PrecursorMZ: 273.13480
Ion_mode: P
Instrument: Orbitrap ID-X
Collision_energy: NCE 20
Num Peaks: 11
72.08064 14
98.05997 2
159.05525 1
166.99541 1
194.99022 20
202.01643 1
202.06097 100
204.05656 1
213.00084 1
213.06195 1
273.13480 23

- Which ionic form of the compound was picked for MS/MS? [M+H]+
- Elemental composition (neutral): C14H16N4O2
- What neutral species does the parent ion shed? C4H9N (pyrrolidine) to 202.06097
- What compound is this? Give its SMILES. Cc1nnc(-c2ccc(NC(=O)N3CCCC3)cc2)o1
